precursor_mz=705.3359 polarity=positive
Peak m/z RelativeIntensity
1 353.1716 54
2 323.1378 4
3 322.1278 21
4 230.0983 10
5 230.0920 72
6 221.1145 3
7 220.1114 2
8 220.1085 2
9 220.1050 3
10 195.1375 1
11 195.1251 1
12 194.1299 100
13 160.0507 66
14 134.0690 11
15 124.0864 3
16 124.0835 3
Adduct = [2M+H]+
Formula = C18H20N6O2
Precursor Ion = C36H41N12O4+
Rdbe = 12
Smiles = CN1C(=O)CCC(C(=O)Nc2nc3ccccc3[nH]2)C1c1ccnn1C
Instrument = Bruker timsTOF Pro 2
Collision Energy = 40 eV
Ccs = 266.6
